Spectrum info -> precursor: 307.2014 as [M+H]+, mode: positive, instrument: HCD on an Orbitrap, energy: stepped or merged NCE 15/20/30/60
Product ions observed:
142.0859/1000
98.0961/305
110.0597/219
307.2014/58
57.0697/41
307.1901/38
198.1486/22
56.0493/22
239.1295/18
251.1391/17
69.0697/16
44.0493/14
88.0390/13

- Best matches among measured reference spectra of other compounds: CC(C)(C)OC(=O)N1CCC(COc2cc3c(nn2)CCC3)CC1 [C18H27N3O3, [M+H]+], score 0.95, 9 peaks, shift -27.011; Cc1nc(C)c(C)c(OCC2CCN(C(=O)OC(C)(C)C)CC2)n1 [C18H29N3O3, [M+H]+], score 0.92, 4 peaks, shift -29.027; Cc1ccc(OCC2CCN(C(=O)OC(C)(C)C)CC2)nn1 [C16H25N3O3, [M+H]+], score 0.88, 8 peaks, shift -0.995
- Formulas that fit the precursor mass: C17H26N2O3 (-0.7 ppm), C12H27ClN6O (+2.1 ppm), C10H23FN8O2 (+4.3 ppm), C14H27FN2O4 (-4.4 ppm); 7 CHNOPSFCl formulas within 5 ppm
- What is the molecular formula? C17H26N2O3
- Identify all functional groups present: carbamate; pyridine; piperidine
- Can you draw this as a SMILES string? Cc1cnccc1OCC1CCN(C(=O)OC(C)(C)C)CC1
